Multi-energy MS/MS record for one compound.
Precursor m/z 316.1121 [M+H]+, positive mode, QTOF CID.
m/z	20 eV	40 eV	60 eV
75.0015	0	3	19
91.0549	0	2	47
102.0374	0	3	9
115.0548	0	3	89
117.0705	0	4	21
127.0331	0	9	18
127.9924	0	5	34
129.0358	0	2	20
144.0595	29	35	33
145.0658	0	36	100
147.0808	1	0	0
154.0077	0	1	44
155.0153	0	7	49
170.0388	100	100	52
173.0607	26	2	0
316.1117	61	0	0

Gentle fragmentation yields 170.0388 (C6H8N3OS+) as the main ion, while stronger fragmentation makes 145.0658 (C10H9O+) the main ion.
Q: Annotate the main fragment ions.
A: 173.0607 C11H9O2+; 170.0388 C6H8N3OS+; 154.0077 C5H4N3OS+; 145.0658 C10H9O+; 144.0595 C5H10N3S+; 127.9924 C3H2N3OS+; 127.0331 C5H7N2S+; 117.0705 C9H9+
Q: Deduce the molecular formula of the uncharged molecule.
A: C16H17N3O2S
Q: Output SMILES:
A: Cc1ccc2occ(CC(=O)Nc3nnc(C(C)C)s3)c2c1
